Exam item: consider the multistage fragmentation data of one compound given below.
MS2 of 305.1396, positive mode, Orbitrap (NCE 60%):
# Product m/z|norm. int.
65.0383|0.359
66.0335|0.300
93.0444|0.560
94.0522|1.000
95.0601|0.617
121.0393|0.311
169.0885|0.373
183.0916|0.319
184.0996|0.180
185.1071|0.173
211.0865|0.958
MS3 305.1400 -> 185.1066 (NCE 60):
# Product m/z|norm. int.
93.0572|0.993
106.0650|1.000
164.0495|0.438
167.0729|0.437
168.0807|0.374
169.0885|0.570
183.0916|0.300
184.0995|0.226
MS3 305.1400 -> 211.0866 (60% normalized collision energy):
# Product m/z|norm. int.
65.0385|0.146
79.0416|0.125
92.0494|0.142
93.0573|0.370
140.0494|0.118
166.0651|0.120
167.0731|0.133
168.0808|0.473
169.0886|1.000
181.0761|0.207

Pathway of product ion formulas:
C18H17N4O+ -(C6H4N2O)-> C12H13N2+
C18H17N4O+ -(C5H6N2)-> C13H11N2O+
{"adduct": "[M+H]+", "formula": "C18H16N4O", "smiles": "Cc1nnccc1C(=O)Nc1ccc(Cc2ccncc2)cc1"}
